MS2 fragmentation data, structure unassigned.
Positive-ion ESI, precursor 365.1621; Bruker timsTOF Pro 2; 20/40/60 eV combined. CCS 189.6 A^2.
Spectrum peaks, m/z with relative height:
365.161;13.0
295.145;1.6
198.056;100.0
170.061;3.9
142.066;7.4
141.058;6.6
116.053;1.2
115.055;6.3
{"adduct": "[M+H]+", "neutral_mass": "364.1535", "formula": "C20H20N4O3", "rdbe": "13", "groups": "amide, benzene ring, pyridine", "smiles": "O=C(c1ccc(Oc2cccnc2)cc1)N1CCCCCC1c1ncon1", "name": "2-(1,2,4-oxadiazol-3-yl)-1-[4-(pyridin-3-yloxy)benzoyl]azepane"}
